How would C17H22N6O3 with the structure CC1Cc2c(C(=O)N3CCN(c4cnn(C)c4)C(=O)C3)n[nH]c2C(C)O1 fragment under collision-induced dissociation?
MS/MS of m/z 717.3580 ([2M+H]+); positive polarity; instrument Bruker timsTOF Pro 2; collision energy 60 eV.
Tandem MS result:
#mz	height %	Annotation
112.087	3	C5H10N3+
124.087	5	C6H10N3+
133.070	4
135.050	3
135.058	10
153.114	4	C7H13N4+
161.071	20	C9H9N2O+
179.082	100	C9H11N2O2+
181.109	30	C8H13N4O+
222.123	14	C11H16N3O2+
222.129	4
359.182	42	C17H23N6O3+
